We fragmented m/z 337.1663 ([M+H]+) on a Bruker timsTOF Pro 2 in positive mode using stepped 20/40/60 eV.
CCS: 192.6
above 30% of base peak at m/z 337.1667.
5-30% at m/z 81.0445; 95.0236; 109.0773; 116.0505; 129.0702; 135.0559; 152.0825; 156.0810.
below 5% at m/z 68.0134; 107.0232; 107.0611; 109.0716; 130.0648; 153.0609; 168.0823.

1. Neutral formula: C19H20N4O2
2. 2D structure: N#Cc1cccc(C2(NC(=O)c3cnn(C4CC4)c3)CCOCC2)c1
